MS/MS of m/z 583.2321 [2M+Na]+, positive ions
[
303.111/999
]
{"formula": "C17H16N2O2", "instrument": "Bruker timsTOF Pro 2", "collision_energy": "20/40/60 eV combined", "ccs": "234.6"}
